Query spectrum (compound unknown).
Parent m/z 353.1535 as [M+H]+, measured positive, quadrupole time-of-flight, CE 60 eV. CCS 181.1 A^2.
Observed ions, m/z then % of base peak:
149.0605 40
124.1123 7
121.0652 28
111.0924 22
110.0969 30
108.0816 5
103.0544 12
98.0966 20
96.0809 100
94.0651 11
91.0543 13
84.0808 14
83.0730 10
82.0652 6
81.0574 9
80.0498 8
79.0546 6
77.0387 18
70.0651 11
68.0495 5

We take [M+H]+, so the intact neutral weighs 353.1535 - 1.0073 = 352.1462 Da.
Of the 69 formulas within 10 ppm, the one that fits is C17H24N2O4S (+1.5 ppm, RDBE 7).
My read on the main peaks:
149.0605 C9H9O2+, loss of C8H16N2O2S
121.0652 C8H9O+, loss of C9H16N2O3S
111.0924 C6H11N2+, loss of C11H14O4S
110.0969 C7H12N+, loss of C10H13NO4S
96.0809 C6H10N+, loss of C11H15NO4S
Matched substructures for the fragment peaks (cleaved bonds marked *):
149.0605 *c1cc(C(=O)O)cc(C)c1C
Everything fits N1(S(=O)(=O)c2cc(C(=O)O)cc(C)c2C)CCC(N2CCCC2)C1, a C17H24N2O4S molecule.
